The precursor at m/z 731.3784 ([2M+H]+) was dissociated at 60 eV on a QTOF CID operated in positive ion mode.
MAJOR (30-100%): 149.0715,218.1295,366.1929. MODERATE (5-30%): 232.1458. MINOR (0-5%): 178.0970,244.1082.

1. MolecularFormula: C20H23N5O2
2. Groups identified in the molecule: amide; benzene ring; piperidine; imidazole; pyrazole
3. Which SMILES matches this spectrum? O=C(c1[nH]nc2c1CCCC2)N1CCC(n2c(=O)[nH]c3ccccc32)CC1
